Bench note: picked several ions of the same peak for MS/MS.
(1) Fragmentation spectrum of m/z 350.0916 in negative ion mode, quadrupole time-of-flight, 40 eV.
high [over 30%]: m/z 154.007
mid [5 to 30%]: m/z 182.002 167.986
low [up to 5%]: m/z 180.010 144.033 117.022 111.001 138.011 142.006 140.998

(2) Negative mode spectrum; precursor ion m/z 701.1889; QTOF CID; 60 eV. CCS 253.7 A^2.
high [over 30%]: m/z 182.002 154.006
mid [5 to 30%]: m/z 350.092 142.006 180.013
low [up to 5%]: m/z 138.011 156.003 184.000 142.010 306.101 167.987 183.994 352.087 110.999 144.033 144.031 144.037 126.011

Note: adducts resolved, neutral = 351.0989 from 350.0916 as [M-H]-, 351.0981 from 701.1889 as [2M-H]-.
Formula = C16H18ClN3O4
Fragments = from the [2M-H]- precursor, 350.092 C16H17ClN3O4-, 182.002 C8H5ClNO2-, 154.006 C7H5ClNO-, 142.006 C6H5ClNO-, 138.011 C7H5ClN-
Smiles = CC(=O)N1CCC(NC(=O)Cn2c(=O)oc3cc(Cl)ccc32)CC1
